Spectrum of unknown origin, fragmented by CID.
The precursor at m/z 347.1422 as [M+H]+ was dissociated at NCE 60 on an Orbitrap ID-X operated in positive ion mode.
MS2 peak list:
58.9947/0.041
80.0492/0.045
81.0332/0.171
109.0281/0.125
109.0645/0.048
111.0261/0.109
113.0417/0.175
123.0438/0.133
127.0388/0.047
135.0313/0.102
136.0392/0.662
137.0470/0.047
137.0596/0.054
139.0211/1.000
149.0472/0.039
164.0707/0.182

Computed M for [M+H]+: 347.1422 - 1.0073 = 346.1349
The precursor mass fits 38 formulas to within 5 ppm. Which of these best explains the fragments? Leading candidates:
C18H22N2O3S -0.5 ppm, 100%
C12H23N6O2PS +2.4 ppm, 98%
C15H23FN2O4S -3.9 ppm, 100%
Fragment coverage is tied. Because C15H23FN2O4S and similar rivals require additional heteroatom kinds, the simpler C18H22N2O3S is chosen (-0.5 ppm; RDBE 9).
My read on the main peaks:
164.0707 C9H10NO2+, loss of C9H13NOS
139.0211 C7H7OS+, loss of C11H16N2O2
137.0596 C8H9O2+, loss of C10H14N2OS
113.0417 C6H9S+, loss of C12H14N2O3
111.0261 C6H7S+, loss of C12H16N2O3
109.0645 C7H9O+, loss of C11H14N2O2S
Annotation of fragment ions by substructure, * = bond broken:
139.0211 *C(=O)c1csc(C)c1C
113.0417 *c1csc(C)c1C
111.0261 *c1csc(C)c1C
On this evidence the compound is N'-(2,4-diethoxybenzylidene)-4,5-dimethyl-3-thiophenecarbohydrazide (C18H22N2O3S), SMILES CCOc1ccc(C=NNC(=O)c2csc(C)c2C)c(OCC)c1.
